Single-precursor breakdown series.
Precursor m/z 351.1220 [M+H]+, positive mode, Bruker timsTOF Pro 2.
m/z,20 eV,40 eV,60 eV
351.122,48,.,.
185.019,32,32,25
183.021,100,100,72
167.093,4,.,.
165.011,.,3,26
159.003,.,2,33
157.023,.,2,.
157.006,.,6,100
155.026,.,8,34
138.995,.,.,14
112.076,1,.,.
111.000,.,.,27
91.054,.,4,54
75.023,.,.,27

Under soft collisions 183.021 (C9H8ClO2+) leads; under hard collisions 157.006 (C7H6ClO2+) leads.
{"fragments": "183.021 C9H8ClO2+, 165.011 C9H6ClO+, 157.006 C7H6ClO2+, 155.026 C8H8ClO+, 138.995 C7H4ClO+, 111.000 C6H4Cl+, 91.054 C7H7+, 75.023 C6H3+", "formula": "C16H19ClN4O3", "smiles": "COC1CN(Cc2cc(Cl)c3c(c2)OCCO3)CC1c1c[nH]nn1"}
